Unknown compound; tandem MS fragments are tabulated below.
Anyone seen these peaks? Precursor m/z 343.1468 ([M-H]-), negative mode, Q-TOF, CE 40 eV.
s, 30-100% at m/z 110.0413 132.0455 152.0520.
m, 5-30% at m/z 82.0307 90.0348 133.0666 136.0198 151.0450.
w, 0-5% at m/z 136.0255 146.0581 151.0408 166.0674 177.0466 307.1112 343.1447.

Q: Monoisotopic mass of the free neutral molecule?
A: 344.1536
Q: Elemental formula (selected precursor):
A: C19H20FN2O3-
Q: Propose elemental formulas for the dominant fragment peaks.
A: 152.0520 C8H7FNO-; 151.0450 C8H6FNO-; 132.0455 C8H6NO-; 110.0413 C6H5FN-; 90.0348 C6H4N-
Q: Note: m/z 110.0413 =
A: C6H5FN-
Q: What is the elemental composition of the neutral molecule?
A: C19H21FN2O3
Q: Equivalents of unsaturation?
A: 10
Q: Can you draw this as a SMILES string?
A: COc1ccccc1C(C)(C)NC(=O)c1cc(NC(C)=O)ccc1F
Q: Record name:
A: 5-acetamido-2-fluoro-N-[2-(2-methoxyphenyl)propan-2-yl]benzamide
